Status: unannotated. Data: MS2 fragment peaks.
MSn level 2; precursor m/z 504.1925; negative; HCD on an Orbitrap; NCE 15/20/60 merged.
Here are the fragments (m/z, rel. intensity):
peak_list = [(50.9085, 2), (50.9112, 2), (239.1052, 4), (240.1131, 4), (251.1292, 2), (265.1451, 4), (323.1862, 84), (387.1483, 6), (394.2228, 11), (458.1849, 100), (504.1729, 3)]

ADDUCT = [M+HCOO]-
NEUTRAL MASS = 459.1940
PRECURSOR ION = C23H30N5O6S-
FRAGMENTS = 458.1849 C22H28N5O4S-, 387.1483 C19H23N4O3S-
NEUTRAL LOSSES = CH2O2 (formic acid from the adduct) to 458.1849
FORMULA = C22H29N5O4S
RDBE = 11
GROUPS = aniline nitrogen, urea, benzene ring, morpholine, pyrimidine
SMILES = CCNC(=O)Nc1ccc(-c2nc(N3CCOCC3C)c3c(n2)C(C)(C)S(=O)(=O)C3)cc1
